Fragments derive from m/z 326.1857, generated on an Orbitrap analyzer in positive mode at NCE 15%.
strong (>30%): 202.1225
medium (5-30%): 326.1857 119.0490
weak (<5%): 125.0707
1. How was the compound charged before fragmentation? [M+H]+
2. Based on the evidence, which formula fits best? C19H23N3O2
3. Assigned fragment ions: 202.1225 C13H16NO+, 125.0707 C6H9N2O+, 119.0490 C8H7O+
4. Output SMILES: Cc1cc(C)nc(OC2CCCN(C(=O)c3ccccc3C)C2)n1
